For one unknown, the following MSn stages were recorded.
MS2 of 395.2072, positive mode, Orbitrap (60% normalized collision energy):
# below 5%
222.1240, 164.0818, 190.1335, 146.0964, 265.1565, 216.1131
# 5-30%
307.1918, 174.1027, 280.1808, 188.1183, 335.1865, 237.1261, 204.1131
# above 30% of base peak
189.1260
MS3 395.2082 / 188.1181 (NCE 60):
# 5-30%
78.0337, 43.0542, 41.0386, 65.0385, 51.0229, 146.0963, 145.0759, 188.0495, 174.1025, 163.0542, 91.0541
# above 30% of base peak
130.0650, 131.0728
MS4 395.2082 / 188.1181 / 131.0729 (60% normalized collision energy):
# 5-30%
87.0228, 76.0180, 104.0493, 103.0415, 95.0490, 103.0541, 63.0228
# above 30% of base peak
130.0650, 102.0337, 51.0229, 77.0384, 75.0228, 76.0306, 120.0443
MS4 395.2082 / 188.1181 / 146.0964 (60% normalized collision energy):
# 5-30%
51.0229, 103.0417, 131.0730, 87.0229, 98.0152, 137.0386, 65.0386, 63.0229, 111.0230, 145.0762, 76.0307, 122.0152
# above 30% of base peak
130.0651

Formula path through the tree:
C22H27N4O3+, minus C11H13NO3 gives C11H14N3+, minus C2H5N2 gives C9H9N+
C22H27N4O3+, minus C11H13NO3 gives C11H14N3+, minus CH2N2 gives C10H12N+
Question: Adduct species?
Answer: [M+H]+
Question: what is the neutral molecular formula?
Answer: C22H26N4O3
Question: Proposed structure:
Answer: COC(=O)C(Cc1ccccc1)NC(=O)c1cc(C(C)C)nc2c1c(C)nn2C
Question: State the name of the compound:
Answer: EiM08-20278
